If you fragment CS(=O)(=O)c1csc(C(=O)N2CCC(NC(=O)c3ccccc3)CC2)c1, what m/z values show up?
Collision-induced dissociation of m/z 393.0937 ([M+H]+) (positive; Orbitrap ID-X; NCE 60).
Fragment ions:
mz: [53.038, 77.038, 95.049, 105.033, 188.967]
relInt: [3, 3, 42, 100, 13]
